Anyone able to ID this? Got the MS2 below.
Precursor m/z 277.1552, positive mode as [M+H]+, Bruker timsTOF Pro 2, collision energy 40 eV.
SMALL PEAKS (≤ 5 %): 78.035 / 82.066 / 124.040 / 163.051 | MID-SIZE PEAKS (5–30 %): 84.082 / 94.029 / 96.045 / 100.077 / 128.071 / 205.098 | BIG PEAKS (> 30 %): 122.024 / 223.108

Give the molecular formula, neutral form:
C15H20N2O3
Which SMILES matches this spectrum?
O=C(c1ccnc(OC2CCC2)c1)N1CCC(CO)C1
